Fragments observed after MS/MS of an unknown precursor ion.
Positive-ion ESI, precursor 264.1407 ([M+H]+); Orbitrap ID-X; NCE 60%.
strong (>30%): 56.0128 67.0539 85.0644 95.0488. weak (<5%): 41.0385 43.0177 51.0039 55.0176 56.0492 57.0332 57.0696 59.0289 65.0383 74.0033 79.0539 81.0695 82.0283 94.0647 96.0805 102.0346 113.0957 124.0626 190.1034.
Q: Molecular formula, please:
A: C12H19F2NO3
Q: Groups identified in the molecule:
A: amide
Q: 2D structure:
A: CCOC1(C(=O)N2CC(OC(F)F)C2)CCCC1
